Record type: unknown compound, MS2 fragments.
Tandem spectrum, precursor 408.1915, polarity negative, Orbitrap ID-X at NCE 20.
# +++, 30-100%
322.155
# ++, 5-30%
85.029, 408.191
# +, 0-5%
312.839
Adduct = [M-H]-
Formula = C23H27N3O4
Smiles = Cc1ccc(Cn2nc(CCCc3ccc(OC(C)(C)C(=O)O)cc3)[nH]c2=O)cc1
